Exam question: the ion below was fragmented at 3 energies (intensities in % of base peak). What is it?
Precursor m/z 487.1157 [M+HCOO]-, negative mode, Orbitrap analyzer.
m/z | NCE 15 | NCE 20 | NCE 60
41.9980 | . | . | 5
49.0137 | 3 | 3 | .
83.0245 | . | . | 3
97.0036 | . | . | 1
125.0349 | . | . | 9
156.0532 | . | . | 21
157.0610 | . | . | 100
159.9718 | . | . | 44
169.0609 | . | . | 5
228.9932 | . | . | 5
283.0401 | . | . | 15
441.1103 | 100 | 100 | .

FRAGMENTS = 441.1103 C19H23Cl2N4O4-
FORMULA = C19H24Cl2N4O4
SMILES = COCCN1C(=O)CN(C2CCN(CC(=O)Nc3ccc(Cl)c(Cl)c3)CC2)C1=O
